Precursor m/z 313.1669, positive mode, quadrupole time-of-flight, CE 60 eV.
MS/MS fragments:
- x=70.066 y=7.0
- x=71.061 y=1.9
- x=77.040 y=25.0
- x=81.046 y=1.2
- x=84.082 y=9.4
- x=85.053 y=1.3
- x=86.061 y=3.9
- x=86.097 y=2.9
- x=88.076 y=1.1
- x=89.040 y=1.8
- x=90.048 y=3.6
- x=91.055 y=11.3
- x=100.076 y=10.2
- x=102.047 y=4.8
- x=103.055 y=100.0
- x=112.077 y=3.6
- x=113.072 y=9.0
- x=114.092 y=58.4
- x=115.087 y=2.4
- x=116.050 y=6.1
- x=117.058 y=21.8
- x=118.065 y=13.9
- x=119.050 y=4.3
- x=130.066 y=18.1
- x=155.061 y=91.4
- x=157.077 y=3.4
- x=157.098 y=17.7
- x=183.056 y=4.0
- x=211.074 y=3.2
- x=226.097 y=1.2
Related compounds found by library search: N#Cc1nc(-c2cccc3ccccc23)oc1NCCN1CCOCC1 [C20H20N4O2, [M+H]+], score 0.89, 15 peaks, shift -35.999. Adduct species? [M+H]+. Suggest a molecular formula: C17H20N4O2. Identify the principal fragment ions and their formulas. 155.061 C10H7N2+; 130.066 C9H8N+; 114.092 C6H12NO+; 91.055 C7H7+; 77.040 C6H5+. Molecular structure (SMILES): Cc1ccc(-c2nc(C#N)c(NCCN3CCOCC3)o2)cc1.
